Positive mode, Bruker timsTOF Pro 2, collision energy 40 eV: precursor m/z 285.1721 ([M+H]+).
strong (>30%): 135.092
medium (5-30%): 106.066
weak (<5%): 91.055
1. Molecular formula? C16H20N4O
2. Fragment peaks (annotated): 135.092 C8H11N2+, 106.066 C7H8N+
3. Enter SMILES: O=C(CCc1ccncc1)NCc1cc2n(n1)CCCC2
